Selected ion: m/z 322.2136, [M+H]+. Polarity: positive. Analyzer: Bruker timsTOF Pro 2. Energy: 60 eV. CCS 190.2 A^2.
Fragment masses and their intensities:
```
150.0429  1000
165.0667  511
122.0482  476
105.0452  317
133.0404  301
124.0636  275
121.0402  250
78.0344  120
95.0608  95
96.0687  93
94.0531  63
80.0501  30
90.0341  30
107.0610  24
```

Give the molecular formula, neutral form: C17H27N3O3
SMILES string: COc1ccc(NC(=O)NC2CCOC(CC(C)C)C2)c(C)n1
